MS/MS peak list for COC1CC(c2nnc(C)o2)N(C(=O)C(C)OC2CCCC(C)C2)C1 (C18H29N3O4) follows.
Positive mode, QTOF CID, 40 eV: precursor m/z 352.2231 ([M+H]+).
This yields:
intense (above 30% of base peak) | 100.0760
moderate (5-30%) | 68.0501 172.0974
faint (below 5%) | 85.0398 97.1016 125.0716 144.1025 238.1196
